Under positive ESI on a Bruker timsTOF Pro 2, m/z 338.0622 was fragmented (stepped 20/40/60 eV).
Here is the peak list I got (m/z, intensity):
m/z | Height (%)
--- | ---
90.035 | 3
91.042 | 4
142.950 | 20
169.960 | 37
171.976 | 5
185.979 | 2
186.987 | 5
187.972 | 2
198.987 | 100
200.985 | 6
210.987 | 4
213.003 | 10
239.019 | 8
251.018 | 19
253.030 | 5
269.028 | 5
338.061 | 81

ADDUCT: [M+H]+
FORMULA: C13H16BrN5O
SMILES: Cc1nc(N2CCC(O)(Cn3ccnn3)C2)ccc1Br
